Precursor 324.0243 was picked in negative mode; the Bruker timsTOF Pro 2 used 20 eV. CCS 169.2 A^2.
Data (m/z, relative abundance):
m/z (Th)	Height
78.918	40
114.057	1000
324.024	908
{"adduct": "[M-H]-", "formula": "C14H16BrNO3", "groups": "carboxylic acid; amide; benzene ring; pyrrolidine; aryl bromide", "smiles": "O=C(O)C1CCCN1C(=O)CCc1ccc(Br)cc1"}
